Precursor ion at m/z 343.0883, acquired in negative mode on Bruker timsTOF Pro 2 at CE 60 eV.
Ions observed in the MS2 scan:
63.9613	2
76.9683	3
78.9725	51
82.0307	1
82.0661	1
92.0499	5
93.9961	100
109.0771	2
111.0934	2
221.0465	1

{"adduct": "[M-H]-", "formula": "C15H21ClN2O3S", "smiles": "Cc1cc(Cl)cc(C(=O)NCC2CCCC2NS(C)(=O)=O)c1"}
